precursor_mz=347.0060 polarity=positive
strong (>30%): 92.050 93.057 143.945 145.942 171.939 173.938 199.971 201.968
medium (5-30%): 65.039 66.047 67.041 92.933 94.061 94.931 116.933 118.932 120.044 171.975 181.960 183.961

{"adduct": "[M+H]+", "formula": "C12H15BrN2O3S", "groups": "carboxylic acid, amide, thioether, aryl bromide", "smiles": "CCn1cc(Br)cc1C(=O)NC1(C(=O)O)CCSC1", "name": "3-(4-bromo-1-ethyl-1H-pyrrole-2-amido)thiolane-3-carboxylic acid", "instrument": "Bruker timsTOF Pro 2", "collision_energy": "60 eV", "ccs": "168.9"}
